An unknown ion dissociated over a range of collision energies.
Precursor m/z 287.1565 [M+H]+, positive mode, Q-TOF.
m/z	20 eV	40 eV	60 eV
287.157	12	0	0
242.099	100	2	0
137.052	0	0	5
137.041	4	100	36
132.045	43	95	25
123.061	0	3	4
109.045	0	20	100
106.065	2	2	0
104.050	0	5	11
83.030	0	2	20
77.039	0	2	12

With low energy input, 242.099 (C15H13FNO+) is the prominent product ion; with high energy input, 109.045 (C7H6F+) is.
FORMULA	C17H19FN2O
SMILES	CCNCc1ccccc1NC(=O)c1ccc(F)c(C)c1
